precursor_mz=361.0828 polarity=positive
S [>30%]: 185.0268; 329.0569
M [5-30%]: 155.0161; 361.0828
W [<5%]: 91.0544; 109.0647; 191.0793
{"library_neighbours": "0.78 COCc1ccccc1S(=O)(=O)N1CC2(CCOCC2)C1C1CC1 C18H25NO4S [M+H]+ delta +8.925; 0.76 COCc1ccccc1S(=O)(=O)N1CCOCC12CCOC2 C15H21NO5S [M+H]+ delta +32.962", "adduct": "[M+H]+", "formula": "C15H15F3N2O3S", "fragments": "329.0569 C14H12F3N2O2S+, 185.0268 C8H9O3S+, 155.0161 C7H7O2S+", "groups": "methoxy, sulfonamide, benzene ring, pyridine, trifluoromethyl", "smiles": "COCc1ccccc1S(=O)(=O)NCc1cccc(C(F)(F)F)n1", "instrument": "Orbitrap ID-X", "collision_energy": "15% (normalized)"}
